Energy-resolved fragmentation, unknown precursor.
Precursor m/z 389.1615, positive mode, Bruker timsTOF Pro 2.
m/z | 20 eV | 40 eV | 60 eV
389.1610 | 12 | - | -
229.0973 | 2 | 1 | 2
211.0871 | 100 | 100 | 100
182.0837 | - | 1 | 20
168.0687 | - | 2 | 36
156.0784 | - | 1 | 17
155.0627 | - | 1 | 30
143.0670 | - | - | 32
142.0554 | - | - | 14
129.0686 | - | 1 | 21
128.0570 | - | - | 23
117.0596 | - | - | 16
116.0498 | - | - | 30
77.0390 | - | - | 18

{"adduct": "[M+H]+", "formula": "C22H20N4O3", "name": "3-cyclopropyl-N-(2-methyl-3-oxo-3,4-dihydro-2H-1,4-benzoxazin-6-yl)-1-phenyl-1H-pyrazole-5-carboxamide", "smiles": "c12ccc(NC(=O)c3cc(C4CC4)nn3-c3ccccc3)cc1NC(=O)C(C)O2"}
